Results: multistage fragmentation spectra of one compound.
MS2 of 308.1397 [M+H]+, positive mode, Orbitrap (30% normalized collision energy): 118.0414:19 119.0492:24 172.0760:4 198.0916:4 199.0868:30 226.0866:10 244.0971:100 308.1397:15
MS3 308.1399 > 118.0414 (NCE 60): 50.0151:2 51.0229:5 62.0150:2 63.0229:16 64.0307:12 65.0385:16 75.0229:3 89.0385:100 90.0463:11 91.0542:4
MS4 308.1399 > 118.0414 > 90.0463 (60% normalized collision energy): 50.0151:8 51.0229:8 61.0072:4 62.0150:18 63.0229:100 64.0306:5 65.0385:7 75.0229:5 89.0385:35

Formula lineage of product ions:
C18H18N3O2+ -(C10H12N3O)-> C8H6O+ -(CO)-> C7H6+
Q: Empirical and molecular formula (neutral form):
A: C18H17N3O2
Q: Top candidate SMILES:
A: Cc1ccc(OCc2cccc(C(=O)N3CC(C#N)C3)c2)cn1
